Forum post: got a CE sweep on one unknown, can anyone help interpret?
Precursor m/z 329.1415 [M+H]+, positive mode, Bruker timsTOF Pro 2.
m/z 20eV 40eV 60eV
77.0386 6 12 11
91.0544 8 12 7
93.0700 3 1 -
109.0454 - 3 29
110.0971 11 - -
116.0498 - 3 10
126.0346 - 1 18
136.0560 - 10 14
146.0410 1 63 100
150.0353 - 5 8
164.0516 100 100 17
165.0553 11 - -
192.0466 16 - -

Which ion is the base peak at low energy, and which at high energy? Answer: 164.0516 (C9H7FNO+) and 146.0410 (C9H5FN+), respectively.
Fragments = 192.0466 C10H7FNO2+; 164.0516 C9H7FNO+; 146.0410 C9H5FN+; 136.0560 C8H7FN+; 110.0971 C7H12N+; 109.0454 C7H6F+; 91.0544 C7H7+; 77.0386 C6H5+
Formula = C17H17FN4O2
Smiles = C#CCCC1(CCNC(=O)CC2C(=O)Nc3c(F)cccc32)N=N1
